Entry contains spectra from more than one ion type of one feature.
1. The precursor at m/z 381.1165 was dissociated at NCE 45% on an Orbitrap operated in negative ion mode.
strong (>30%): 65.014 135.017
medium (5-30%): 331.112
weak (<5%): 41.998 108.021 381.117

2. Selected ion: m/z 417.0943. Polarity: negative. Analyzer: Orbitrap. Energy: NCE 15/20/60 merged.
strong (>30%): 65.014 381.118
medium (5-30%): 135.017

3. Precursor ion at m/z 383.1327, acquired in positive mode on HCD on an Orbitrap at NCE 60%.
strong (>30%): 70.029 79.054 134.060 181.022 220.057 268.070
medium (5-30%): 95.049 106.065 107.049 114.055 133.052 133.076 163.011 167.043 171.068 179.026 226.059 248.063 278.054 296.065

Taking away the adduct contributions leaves 382.1238 from 381.1165 as [M-H]-, 382.1249 from 417.0943 as [M+Cl]-, 382.1254 from 383.1327 as [M+H]+.
Give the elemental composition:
C17H17F3N4O3
Assigned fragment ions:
from the [M+H]+ precursor, 268.070 C12H9F3N3O+; 134.060 C8H8NO+; 133.076 C8H9N2+; 106.065 C7H8N+; 70.029 C3H4NO+
Give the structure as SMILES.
Cc1c(NC(=O)c2cc(C(F)(F)F)[nH]n2)cccc1C(=O)N1CCOCC1
